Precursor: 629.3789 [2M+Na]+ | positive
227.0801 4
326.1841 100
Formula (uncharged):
C17H25N3O2
Precursor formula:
C34H50N6NaO4+
Write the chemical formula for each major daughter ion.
326.1841 C17H25N3NaO2+; 227.0801 C11H12N2NaO2+
double_bond_equivalents:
7
2D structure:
CC(=O)Nc1cccc(C(C)NC(=O)N2CCCCCC2)c1
Identify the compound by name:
N-[1-(3-acetamidophenyl)ethyl]azepane-1-carboxamide
Which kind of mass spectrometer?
Bruker timsTOF Pro 2
Which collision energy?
40 eV
CCS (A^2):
243.0
